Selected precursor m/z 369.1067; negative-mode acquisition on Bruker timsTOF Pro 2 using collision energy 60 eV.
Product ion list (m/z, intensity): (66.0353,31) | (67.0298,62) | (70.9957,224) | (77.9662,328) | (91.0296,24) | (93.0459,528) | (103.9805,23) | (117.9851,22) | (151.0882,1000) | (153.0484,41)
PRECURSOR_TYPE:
[M-H]-
Calculate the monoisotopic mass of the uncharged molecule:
370.1133
Give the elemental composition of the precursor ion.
C15H21N4O3S2-
For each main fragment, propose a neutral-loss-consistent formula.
153.0484 C7H9N2S-, 151.0882 C8H11N2O-, 93.0459 C5H5N2-, 77.9662 NO2S-, 67.0298 C3H3N2-
m/z 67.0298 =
C3H3N2-
Neutral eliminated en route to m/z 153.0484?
C8H12N2O3S
Formula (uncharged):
C15H22N4O3S2
Compute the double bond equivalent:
7
List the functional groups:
sulfonamide; pyrazole; thiazole
Predicted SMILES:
CCc1nc(CCNS(=O)(=O)c2cnn(C3CCOCC3)c2)cs1
Proper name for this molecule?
N-[2-(2-ethyl-1,3-thiazol-4-yl)ethyl]-1-(oxan-4-yl)-1H-pyrazole-4-sulfonamide
